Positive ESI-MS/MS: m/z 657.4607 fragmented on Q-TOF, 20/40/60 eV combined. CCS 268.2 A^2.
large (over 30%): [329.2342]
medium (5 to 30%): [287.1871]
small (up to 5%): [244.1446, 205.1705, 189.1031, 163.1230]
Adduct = [2M+H]+
Formula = C19H28N4O
Fragments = 329.2342 C19H29N4O+; 287.1871 C16H23N4O+; 163.1230 C10H15N2+
Smiles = CC(C)N1CCN(c2ccc(C(=O)NCC(C)(C)C#N)cc2)CC1
